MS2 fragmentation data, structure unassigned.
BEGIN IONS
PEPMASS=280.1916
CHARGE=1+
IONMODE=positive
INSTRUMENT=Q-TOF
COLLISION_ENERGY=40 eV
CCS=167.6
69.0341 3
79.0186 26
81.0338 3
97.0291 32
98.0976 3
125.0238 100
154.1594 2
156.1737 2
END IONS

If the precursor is [M+H]+, then M = 280.1916 - 1.0073 = 279.1843 Da.
Note: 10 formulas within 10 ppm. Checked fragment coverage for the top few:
C16H25NO3 +3.2 ppm, 100%
C14H27F2NS +3.9 ppm, 62%
C11H26ClN5O +6.2 ppm, 81%
C10H26N5O2P +6.8 ppm, 64%
On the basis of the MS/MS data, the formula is C16H25NO3 (+3.2 ppm; 5 rings and double bonds).
Main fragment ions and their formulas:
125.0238 C6H5O3+, loss of C10H21N
98.0976 C6H12N+, loss of C10H14O3
97.0291 C5H5O2+, loss of C11H21NO
81.0338 C5H5O+, loss of C11H21NO2
79.0186 C5H3O+, loss of C11H23NO2
69.0341 C4H5O+, loss of C12H21NO2
Formula C16H25NO3 - structure CC(C)CC1CCCCCN1Cc1ccc(C(=O)O)o1.
